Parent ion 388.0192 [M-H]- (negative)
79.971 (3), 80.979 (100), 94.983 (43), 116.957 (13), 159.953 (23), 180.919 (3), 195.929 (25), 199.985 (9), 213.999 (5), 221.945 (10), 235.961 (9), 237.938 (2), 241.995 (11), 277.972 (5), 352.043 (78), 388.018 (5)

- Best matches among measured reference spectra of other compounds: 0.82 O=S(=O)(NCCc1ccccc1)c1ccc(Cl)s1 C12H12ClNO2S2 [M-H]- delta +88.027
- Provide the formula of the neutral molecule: C14H16ClN3O4S2
- Main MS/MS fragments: 352.043 C14H14N3O4S2-, 241.995 C9H8NO3S2-, 235.961 C7H7ClNO2S2-, 221.945 C6H5ClNO2S2-, 195.929 C4H3ClNO2S2-, 159.953 C4H2NO2S2-, 116.957 C4H2ClS-, 80.979 C4HS-
- SMILES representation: O=S(=O)(NCC1CCC(c2nc(C3CC3)no2)O1)c1ccc(Cl)s1
- Instrument: Bruker timsTOF Pro 2
- CE: 40 eV
- Collision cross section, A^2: 187.0
